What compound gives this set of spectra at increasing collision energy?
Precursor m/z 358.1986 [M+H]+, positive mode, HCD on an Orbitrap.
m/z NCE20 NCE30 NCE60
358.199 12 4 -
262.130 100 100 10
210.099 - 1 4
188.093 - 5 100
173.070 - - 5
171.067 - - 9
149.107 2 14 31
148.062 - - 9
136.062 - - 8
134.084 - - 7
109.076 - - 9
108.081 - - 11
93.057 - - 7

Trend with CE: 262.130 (C12H16N5O2+) dominant early, 188.093 (C9H10N5+) dominant late.
- Which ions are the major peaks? 262.130 C12H16N5O2+; 188.093 C9H10N5+; 149.107 C9H13N2+; 108.081 C7H10N+
- Which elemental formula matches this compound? C17H23N7O2
- Canonical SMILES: Cc1n[nH]c(C)c1C1CCCN1c1ncnc2c1ncn2C(CO)CO
